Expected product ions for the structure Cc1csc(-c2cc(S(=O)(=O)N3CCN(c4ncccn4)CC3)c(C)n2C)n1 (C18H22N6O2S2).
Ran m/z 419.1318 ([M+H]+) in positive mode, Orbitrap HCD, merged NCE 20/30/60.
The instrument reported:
- s [> 30 %]: 150.0369 / 163.0979 [C8H11N4+] / 191.0636 [C10H11N2S+] / 192.0716 [C10H12N2S+] / 207.0586 [C10H11N2OS+] / 255.0256 [C10H11N2O2S2+]
- m [5–30 %]: 73.0103 / 96.0553 [C4H6N3+] / 119.0600 [C7H7N2+] / 177.0479 [C9H9N2S+] / 355.1701 / 419.1324 [C18H23N6O2S2+]
